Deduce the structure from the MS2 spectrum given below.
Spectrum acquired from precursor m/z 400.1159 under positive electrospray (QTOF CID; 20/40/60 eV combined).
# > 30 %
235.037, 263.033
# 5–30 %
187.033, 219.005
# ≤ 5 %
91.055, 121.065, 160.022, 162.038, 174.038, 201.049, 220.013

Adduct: [M+H]+
Formula: C20H21N3O2S2
Smiles: COc1ccccc1CNC(=O)CSc1ncnc2sc3c(c12)CCCC3
